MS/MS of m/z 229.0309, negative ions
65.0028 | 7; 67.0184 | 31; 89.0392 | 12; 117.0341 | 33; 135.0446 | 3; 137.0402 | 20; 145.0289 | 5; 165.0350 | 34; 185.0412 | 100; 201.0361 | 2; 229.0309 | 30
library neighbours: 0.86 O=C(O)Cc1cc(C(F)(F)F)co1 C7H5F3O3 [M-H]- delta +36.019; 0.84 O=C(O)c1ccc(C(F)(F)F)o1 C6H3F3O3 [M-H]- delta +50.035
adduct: [M-H]-
formula: C10H8F2O4
fragments: 185.0412 C9H7F2O2-; 165.0350 C9H6FO2-; 137.0402 C8H6FO-; 117.0341 C8H5O-; 89.0392 C7H5-
smiles: O=C(O)C1Cc2ccc(OC(F)F)cc2O1
name: 6-(difluoromethoxy)-2,3-dihydro-1-benzofuran-2-carboxylic acid
instrument: Orbitrap ID-X
collision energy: merged NCE 20/30/60
